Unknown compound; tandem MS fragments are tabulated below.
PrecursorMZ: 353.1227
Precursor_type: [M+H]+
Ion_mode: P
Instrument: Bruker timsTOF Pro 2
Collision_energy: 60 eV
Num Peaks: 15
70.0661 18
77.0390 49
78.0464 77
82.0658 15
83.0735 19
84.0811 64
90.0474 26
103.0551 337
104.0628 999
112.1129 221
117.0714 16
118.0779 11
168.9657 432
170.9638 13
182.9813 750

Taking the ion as [M+H]+, the neutral mass is 353.1227 - 1.0073 = 352.1154 Da.
Allowing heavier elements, C17H25BrN2O fits at +1.1 ppm (RDBE 6).
Reading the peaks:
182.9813 C8H8Br+, loss of C9H18N2O
168.9657 C7H6Br+, loss of C10H20N2O
112.1129 C7H14N+, loss of C10H12BrNO
104.0628 C8H8+, loss of C9H18BrN2O
103.0551 C8H7+, loss of C9H19BrN2O
Substructure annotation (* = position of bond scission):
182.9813 *C(C)c1ccccc1Br
168.9657 *C(*)c1ccccc1Br
104.0628 *c1ccccc1C(*)C
103.0551 *c1ccccc1C(*)C
Record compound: 1-[3-(1-aminoethyl)piperidin-1-yl]-3-(2-bromophenyl)butan-1-one [C17H25BrN2O] CC(CC(=O)N1CCCC(C(C)N)C1)c1ccccc1Br
